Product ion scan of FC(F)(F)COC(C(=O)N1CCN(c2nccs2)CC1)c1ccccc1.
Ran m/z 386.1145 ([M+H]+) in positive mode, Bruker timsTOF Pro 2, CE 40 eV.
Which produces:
{91.055/13 [C7H7+] 101.017/7 105.070/11 [C8H9+] 115.055/5 125.017/5 [C5H5N2S+] 126.014/5 127.033/57 [C5H7N2S+] 132.081/30 153.049/100 [C7H9N2S+] 154.044/81 158.097/27 167.052/13 168.060/42 [C7H10N3S+] 189.052/28 [C9H8F3O+] 258.107/82 [C14H16N3S+] 286.102/9}
